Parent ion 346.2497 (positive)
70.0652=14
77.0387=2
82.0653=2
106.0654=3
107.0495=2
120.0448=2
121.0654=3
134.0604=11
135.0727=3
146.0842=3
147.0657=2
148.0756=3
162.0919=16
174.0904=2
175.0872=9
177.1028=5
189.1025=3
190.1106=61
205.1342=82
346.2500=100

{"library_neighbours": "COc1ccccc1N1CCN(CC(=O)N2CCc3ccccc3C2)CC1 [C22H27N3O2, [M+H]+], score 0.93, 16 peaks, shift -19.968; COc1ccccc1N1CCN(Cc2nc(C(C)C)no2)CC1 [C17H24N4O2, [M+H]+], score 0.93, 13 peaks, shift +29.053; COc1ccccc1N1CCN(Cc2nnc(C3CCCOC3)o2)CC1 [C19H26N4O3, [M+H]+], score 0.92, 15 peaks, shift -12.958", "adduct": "[M+H]+", "formula": "C20H31N3O2", "smiles": "N(C(=O)CCN1CCN(c2ccccc2OC)CC1)C1CCCCC1", "instrument": "Bruker timsTOF Pro 2", "collision_energy": "stepped 20/40/60 eV", "ccs": "196.5"}
